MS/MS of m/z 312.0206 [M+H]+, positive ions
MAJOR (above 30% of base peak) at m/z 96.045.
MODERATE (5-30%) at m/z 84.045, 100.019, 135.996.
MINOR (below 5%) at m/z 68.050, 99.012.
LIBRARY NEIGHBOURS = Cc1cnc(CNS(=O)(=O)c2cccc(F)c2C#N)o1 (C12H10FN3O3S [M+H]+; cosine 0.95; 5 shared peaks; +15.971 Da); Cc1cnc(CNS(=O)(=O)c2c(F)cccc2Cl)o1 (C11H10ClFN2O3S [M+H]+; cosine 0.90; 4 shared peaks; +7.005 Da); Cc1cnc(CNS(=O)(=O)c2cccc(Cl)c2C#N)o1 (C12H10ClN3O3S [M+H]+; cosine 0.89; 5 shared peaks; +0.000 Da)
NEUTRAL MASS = 311.0131
CANDIDATE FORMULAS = C9H13NO7S2 (-0.1 ppm), C10H4ClF2N7O (-0.2 ppm), C12H10ClN3O3S (+0.6 ppm); 74 CHNOPSFCl formulas within 10 ppm
FORMULA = C12H10ClN3O3S
FRAGMENTS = 100.019 C7H2N+; 96.045 C5H6NO+; 84.045 C4H6NO+
SMILES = Cc1cnc(CNS(=O)(=O)c2ccc(C#N)cc2Cl)o1
NAME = 2-chloro-4-cyano-N-[(5-methyl-1,3-oxazol-2-yl)methyl]benzene-1-sulfonamide
INSTRUMENT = Bruker timsTOF Pro 2
COLLISION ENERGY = 60 eV
CCS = 168.8
